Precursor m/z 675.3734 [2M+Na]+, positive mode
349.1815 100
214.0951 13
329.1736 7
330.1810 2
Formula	C16H24F2N4O
Fragments	349.1815 C16H24F2N4NaO+; 214.0951 C10H13N3NaO+
Smiles	Cc1cc(NC(=O)N2CCCC(F)(F)CC2)nn1C(C)C1CC1
Instrument	Bruker timsTOF Pro 2
Collision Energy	60 eV
Ccs	250.4
